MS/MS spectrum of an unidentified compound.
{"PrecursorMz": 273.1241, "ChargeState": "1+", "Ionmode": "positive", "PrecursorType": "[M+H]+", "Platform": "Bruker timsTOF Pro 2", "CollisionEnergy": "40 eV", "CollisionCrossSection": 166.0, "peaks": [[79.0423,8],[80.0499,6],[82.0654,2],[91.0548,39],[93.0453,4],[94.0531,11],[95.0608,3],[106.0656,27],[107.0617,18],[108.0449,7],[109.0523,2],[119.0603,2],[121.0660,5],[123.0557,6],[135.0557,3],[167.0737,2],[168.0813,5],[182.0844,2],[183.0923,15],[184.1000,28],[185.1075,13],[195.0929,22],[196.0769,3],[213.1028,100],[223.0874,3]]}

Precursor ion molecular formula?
C15H17N2O3+
Q: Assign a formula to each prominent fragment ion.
213.1028 C13H13N2O+; 195.0929 C13H11N2+; 184.1000 C12H12N2+; 106.0656 C7H8N+; 91.0548 C7H7+
What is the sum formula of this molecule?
C15H16N2O3
Groups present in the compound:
amide; alcohol; methoxy; benzene ring; pyridine
Enter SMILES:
COC(C(=O)Nc1cnccc1CO)c1ccccc1
Record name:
N-[4-(hydroxymethyl)pyridin-3-yl]-2-methoxy-2-phenylacetamide
